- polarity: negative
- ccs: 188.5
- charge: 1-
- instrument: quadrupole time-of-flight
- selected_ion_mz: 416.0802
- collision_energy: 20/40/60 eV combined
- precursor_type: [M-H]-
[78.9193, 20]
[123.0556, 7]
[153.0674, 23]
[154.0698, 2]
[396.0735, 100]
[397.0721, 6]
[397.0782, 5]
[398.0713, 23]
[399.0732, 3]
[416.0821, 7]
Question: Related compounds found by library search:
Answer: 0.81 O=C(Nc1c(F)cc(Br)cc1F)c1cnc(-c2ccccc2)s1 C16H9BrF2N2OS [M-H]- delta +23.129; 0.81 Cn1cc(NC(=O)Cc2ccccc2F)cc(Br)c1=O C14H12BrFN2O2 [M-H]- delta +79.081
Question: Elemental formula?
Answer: C17H22BrF2N3O2
Question: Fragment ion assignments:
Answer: 396.0735 C17H20BrFN3O2-; 153.0674 C7H9N2O2-; 123.0556 C6H7N2O-; 78.9193 Br-
Question: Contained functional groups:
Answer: amide; tertiary amine; aniline nitrogen; benzene ring; morpholine; pyrrolidine; aryl bromide
Question: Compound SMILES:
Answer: O=C(NC1CCN(c2ccccc2Br)C1)C1COCCN1CC(F)F
Question: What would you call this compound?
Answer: N-[1-(2-bromophenyl)pyrrolidin-3-yl]-4-(2,2-difluoroethyl)morpholine-3-carboxamide
